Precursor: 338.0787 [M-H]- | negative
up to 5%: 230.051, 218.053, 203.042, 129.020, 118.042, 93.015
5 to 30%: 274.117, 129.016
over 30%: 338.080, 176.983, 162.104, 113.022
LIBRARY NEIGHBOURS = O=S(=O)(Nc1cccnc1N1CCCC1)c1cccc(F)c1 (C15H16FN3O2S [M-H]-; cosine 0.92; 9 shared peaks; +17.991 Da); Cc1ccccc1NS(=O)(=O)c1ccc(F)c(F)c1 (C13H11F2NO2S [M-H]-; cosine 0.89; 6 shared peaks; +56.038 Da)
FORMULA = C15H15F2N3O2S
FRAGMENTS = 176.983 C6H3F2O2S-; 162.104 C9H12N3-; 113.022 C6H3F2-; 93.015 C6H2F-
NAME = 3,4-difluoro-N-[2-(pyrrolidin-1-yl)pyridin-3-yl]benzene-1-sulfonamide
SMILES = O=S(=O)(Nc1cccnc1N1CCCC1)c1ccc(F)c(F)c1
INSTRUMENT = Bruker timsTOF Pro 2
COLLISION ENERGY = 40 eV
CCS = 171.8
